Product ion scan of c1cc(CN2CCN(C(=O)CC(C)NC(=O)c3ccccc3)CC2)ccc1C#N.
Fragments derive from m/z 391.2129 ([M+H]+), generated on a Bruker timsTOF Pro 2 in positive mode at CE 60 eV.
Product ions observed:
Faint (up to 5%): 69.034	202.134 | Moderate (5 to 30%): 77.039	85.076	116.050	122.061 | Intense (over 30%): 105.034
CCS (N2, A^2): 196.0
